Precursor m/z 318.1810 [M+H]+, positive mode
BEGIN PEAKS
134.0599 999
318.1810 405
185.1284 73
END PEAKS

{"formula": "C17H23N3O3", "fragments": "185.1284 C9H17N2O2+, 134.0599 C8H8NO+", "smiles": "CNc1ccccc1C(=O)N1CCN(C(=O)C2CCCO2)CC1", "instrument": "Orbitrap ID-X", "collision_energy": "NCE 15"}
